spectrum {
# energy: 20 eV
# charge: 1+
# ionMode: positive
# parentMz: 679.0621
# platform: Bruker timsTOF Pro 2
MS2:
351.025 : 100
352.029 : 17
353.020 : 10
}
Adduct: [2M+Na]+
Formula: C13H13FN2O3S2
